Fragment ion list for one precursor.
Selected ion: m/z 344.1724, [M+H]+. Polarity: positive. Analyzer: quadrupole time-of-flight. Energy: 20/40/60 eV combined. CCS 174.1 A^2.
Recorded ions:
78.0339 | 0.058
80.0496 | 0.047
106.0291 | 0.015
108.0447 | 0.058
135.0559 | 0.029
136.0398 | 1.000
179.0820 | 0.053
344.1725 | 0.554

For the [M+H]+ case the neutral comes to 344.1724 - 1.0073 = 343.1651 Da.
Against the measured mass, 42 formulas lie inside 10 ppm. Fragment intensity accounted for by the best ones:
C14H22FN5O4 -1.3 ppm, 100%
C17H21N5O3 +2.0 ppm, 100%
C15H26N3O4P -2.8 ppm, 100%
C16H26ClN3O3 -3.3 ppm, 100%
Parsimony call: C17H21N5O3 (+2.0 ppm, RDBE 10) beats C14H22FN5O4, which covers the fragments equally but needs more heteroatom kinds.
How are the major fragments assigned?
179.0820 C9H11N2O2+, loss of C8H11N3O
136.0398 C7H6NO2+, loss of C10H16N4O
108.0447 C6H6NO+, loss of C11H16N4O2
80.0496 C5H6N+, loss of C12H16N4O3
78.0339 C5H4N+, loss of C12H18N4O3
Substructure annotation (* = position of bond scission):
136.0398 *C(=O)c1cccn(C)c1=O
108.0447 *c1cccn(C)c1=O
Hence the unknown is COc1cc(C)nc(N2CCN(C(=O)c3cccn(C)c3=O)CC2)n1, corresponding to C17H21N5O3.
